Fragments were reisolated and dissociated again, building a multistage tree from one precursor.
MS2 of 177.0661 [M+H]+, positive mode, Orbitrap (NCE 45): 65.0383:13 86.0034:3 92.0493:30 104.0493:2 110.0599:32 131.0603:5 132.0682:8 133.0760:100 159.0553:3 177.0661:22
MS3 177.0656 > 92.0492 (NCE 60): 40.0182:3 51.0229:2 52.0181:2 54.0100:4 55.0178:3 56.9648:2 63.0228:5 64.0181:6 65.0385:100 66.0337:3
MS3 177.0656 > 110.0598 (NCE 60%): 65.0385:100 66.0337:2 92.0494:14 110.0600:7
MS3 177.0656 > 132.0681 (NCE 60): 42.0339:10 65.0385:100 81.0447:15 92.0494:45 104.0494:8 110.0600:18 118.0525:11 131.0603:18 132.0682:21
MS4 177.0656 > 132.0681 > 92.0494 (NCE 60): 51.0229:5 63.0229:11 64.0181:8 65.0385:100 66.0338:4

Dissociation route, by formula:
C9H9N2O2+ -(CHO2)-> C8H8N2+ -(C2H2N)-> C6H6N+
Provide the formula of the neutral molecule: C9H8N2O2. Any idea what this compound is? 5-Methylimidazo[1,2-a]pyridine-3-carboxylic acid. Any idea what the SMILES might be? n1cc(C(=O)O)n2c(C)cccc12.
